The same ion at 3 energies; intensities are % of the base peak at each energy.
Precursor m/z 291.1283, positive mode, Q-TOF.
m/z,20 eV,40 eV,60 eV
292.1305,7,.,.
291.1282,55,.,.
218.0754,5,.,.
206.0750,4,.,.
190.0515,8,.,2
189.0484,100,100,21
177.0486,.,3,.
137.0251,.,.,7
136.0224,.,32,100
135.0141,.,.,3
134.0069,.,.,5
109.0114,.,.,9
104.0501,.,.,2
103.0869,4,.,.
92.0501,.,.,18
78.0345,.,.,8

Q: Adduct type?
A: [M+H]+
Q: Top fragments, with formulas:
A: 189.0484 C10H9N2S+
Q: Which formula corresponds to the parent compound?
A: C14H18N4OS
Q: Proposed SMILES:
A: CN(C)CC(=O)NCCc1nc(-c2ccccn2)cs1
